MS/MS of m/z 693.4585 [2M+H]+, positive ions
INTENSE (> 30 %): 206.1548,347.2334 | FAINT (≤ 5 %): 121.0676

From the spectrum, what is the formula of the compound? C20H30N2O3. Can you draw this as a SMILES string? COc1ccc(C2CCCCCN2C(=O)CNC(=O)C(C)(C)C)cc1. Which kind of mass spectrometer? Bruker timsTOF Pro 2. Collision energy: 40 eV. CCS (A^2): 258.0.
